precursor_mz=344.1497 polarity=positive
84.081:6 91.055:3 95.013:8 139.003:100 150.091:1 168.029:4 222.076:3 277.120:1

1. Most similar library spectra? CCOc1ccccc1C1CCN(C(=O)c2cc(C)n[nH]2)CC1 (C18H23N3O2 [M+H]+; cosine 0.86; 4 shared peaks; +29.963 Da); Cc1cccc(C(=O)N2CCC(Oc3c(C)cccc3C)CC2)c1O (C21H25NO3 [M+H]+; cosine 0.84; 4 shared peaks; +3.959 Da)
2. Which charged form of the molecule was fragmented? [M+H]+
3. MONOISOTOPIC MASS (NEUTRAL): 343.1420
4. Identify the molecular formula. C19H21NO5
5. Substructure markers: 84.081 = tetrahydropyridinium (piperidine type)
6. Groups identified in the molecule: carboxylic acid; amide; benzene ring; piperidine; furan
7. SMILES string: Cc1cccc(C)c1OC1CCN(C(=O)c2ccc(C(=O)O)o2)CC1
8. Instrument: Bruker timsTOF Pro 2
9. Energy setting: 40 eV
10. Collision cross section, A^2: 186.9
